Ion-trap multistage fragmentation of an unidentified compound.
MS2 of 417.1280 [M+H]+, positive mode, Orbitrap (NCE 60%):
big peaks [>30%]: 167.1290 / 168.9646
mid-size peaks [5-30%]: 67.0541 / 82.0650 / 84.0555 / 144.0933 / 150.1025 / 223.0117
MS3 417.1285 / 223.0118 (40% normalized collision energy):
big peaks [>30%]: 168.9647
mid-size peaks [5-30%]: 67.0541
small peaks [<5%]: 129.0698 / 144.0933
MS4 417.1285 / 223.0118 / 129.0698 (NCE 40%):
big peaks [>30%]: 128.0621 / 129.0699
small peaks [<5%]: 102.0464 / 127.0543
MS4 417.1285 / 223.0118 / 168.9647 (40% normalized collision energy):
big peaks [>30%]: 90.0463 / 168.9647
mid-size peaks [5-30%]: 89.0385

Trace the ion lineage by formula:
C20H26BrN4O+, minus C9H14N4O gives C11H12Br+, minus C4H6 gives C7H6Br+
formula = C20H25BrN4O
smiles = Cn1cnnc1C1CCN(C(=O)C2(c3cccc(Br)c3)CCCC2)CC1
